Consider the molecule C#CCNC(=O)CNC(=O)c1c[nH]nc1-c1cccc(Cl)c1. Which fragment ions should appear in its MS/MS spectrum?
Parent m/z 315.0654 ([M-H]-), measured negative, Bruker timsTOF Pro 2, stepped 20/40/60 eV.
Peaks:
111.057 4 C5H7N2O-
148.008 4
176.014 4
177.023 100 C9H6ClN2-
196.051 9 C11H6N3O-
202.018 13 C10H5ClN3-
220.029 11 C10H7ClN3O-
232.028 17 C11H7ClN3O-
260.024 19 C12H7ClN3O2-
272.059 4
297.055 2 C15H10ClN4O-
315.066 79 C15H12ClN4O2-
CCS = 174.8
